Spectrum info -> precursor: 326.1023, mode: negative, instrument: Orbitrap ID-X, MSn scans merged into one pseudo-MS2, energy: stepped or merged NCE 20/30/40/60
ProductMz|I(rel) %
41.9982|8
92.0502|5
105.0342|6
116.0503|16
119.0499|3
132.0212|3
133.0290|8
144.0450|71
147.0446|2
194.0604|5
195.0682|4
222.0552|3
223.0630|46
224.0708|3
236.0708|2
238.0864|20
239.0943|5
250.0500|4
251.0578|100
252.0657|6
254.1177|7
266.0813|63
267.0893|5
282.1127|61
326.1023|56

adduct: [M-H]-
formula: C18H17NO5
precursor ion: C18H16NO5-
fragments: 282.1127 C17H16NO3-, 266.0813 C16H12NO3-, 251.0578 C15H9NO3-, 238.0864 C15H12NO2-, 144.0450 C9H6NO-, 133.0290 C8H5O2-, 116.0503 C8H6N-, 41.9982 CNO-
neutral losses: CO2 (carbon dioxide) to 282.1127
class: Cinnamic acids and derivatives / Cinnamic acid amides
groups: carboxylic acid; amide; methoxy; benzene ring
smiles: COc1ccc(C=CC(=O)Nc2ccccc2C(=O)O)cc1OC
name: tranilast
